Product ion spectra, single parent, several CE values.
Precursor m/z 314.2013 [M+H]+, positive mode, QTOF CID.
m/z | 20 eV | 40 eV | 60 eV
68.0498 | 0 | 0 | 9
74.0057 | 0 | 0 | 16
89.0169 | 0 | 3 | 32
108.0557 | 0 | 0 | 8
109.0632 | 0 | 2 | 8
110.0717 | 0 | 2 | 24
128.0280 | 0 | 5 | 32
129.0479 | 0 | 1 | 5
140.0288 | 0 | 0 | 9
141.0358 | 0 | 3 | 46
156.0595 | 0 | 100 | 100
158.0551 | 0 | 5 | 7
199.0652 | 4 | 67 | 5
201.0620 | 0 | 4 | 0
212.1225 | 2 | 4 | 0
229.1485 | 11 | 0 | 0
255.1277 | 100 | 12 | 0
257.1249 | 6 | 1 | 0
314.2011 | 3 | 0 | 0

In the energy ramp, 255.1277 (C11H19N4OS+) starts as the base peak and 156.0595 (C6H10N3S+) ends as it.
FRAGMENTS: 255.1277 C11H19N4OS+; 229.1485 C10H21N4S+; 199.0652 C7H11N4OS+; 156.0595 C6H10N3S+; 128.0280 C4H6N3S+
FORMULA: C14H27N5OS
NAME: 1-{3-[4-(2-methylpropyl)-5-(methylsulfanyl)-4H-1,2,4-triazol-3-yl]propyl}-3-(propan-2-yl)urea
SMILES: CSc1nnc(CCCNC(=O)NC(C)C)n1CC(C)C
